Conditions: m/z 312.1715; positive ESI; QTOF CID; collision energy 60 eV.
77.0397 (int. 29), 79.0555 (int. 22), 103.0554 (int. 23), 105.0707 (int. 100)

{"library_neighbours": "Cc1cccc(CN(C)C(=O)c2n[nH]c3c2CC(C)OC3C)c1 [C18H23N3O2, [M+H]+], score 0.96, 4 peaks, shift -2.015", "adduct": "[M+H]+", "formula": "C18H21N3O2", "diagnostic_ions": "77.0397 = phenyl", "smiles": "c1cc(C(=O)N2CCN(Cc3ccccc3C)CC2)cc(=O)[nH]1"}
